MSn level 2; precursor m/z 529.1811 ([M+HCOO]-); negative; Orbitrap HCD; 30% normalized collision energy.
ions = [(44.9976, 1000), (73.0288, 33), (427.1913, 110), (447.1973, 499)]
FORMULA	C25H31ClF2O5
FRAGMENTS	447.1973 C25H29F2O5-, 427.1913 C25H28FO5-, 73.0288 C3H5O2-, 44.9976 CHO2-
CLASS	Steroids and steroid derivatives / Pregnane steroids
GROUPS	ester; ketone; alcohol; steroid-type tetracycle
SMILES	CCC(=O)OC1(C(=O)CCl)C(C)CC2C3CC(F)C4=CC(=O)C=CC4(C)C3(F)C(O)CC21C
NAME	Halobetasol propionate
